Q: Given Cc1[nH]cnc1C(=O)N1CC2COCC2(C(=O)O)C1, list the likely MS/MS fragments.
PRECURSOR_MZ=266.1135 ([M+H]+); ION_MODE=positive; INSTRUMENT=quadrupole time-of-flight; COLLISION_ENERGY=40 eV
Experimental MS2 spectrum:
strong (>30%): 109.0402 [C5H5N2O+]
medium (5-30%): 140.0710 [C7H10NO2+] 158.0815 [C7H12NO3+]
weak (<5%): 81.0447 [C4H5N2+] 112.0759 [C6H10NO+]
Ion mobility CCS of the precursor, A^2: 158.1
